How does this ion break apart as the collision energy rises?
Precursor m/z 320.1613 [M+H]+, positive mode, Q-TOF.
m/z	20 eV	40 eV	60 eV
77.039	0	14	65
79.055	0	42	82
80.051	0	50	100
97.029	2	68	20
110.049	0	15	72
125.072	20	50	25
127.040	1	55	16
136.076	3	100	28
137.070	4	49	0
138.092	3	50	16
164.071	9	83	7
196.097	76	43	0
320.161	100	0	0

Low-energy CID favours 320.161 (C16H22N3O4+), whereas high-energy CID favours 80.051 (C5H6N+).
formula: C16H21N3O4
smiles: COCC(=O)N1C2CCC1C(C(=O)Nc1ccc(OC)nc1)C2
